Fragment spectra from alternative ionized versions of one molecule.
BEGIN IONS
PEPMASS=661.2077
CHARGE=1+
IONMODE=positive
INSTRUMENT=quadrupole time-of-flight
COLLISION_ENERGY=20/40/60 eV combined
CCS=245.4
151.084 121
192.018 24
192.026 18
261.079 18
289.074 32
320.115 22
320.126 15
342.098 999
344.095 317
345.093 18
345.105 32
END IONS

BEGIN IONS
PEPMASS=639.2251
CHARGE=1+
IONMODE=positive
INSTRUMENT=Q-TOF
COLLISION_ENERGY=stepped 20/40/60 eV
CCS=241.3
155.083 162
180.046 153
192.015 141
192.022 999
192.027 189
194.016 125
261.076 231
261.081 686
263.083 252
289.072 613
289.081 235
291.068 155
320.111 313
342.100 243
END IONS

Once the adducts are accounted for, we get 319.1092 from 661.2077 as [2M+Na]+, 319.1089 from 639.2251 as [2M+H]+.
FORMULA: C16H18ClN3O2
FRAGMENTS: from the [2M+H]+ precursor, 192.022 C10H7ClNO+; 180.046 C12H6NO+; 155.083 C7H11N2O2+
SMILES: CNC(=O)C1CCCN1C(=O)c1[nH]c2ccc(C)cc2c1Cl
